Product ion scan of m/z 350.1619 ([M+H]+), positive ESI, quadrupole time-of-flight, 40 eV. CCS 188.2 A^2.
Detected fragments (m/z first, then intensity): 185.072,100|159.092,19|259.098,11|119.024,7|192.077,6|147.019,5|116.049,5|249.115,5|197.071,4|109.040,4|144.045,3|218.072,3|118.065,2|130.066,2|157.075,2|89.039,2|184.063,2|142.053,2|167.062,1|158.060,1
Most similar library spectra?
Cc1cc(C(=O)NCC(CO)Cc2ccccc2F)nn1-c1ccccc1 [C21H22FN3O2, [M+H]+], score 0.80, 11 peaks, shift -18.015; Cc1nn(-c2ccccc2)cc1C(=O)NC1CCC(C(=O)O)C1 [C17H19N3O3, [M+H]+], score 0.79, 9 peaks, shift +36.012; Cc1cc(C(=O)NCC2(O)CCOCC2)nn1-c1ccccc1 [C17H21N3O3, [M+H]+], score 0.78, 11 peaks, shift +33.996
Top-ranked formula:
C19H19N5O2
Ion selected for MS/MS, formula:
C19H20N5O2+
Best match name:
N,N-dimethyl-6-(5-methyl-1-phenyl-1H-pyrazole-3-amido)pyridine-2-carboxamide
SMILES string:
Cc1cc(C(=O)Nc2cccc(C(=O)N(C)C)n2)nn1-c1ccccc1
